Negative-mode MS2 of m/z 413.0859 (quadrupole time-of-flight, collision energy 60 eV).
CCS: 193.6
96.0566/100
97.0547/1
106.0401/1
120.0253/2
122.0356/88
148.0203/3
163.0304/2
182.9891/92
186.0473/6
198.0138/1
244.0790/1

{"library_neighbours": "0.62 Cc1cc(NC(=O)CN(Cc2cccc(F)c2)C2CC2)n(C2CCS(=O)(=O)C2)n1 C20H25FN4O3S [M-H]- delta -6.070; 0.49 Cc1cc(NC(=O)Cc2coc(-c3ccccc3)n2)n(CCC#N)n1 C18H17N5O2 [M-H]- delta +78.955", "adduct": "[M-H]-", "formula": "C17H20ClFN4O3S", "fragments": "122.0356 C5H4N3O-, 96.0566 C4H6N3-", "smiles": "Cc1cc(NC(=O)CN(C)c2ccc(F)c(Cl)c2)n(C2CCS(=O)(=O)C2)n1"}
